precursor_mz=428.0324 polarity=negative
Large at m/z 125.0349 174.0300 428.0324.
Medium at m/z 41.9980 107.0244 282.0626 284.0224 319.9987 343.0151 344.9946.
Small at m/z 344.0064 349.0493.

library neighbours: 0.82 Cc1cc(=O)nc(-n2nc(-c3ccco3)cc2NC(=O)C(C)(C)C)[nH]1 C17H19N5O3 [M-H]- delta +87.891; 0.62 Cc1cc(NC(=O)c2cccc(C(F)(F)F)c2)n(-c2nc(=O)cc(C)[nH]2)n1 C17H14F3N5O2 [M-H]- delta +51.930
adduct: [M-H]-
candidate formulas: C19H13Cl2N5O3 (+0.3 ppm), C17H15Cl2F2N5S (+0.8 ppm), C12H23ClF2NO5PS2 (-3.5 ppm); 143 CHNOPSFCl formulas within 5 ppm
formula: C19H13Cl2N5O3
smiles: Cc1cc(=O)nc(-n2nc(-c3ccco3)cc2NC(=O)c2ccc(Cl)cc2Cl)[nH]1
instrument: Orbitrap ID-X
collision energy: NCE 20/45/60 merged
